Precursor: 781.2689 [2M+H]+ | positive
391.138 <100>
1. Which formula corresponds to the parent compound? C19H17F3N4O2
2. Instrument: Bruker timsTOF Pro 2
3. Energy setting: 20 eV
4. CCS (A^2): 266.3
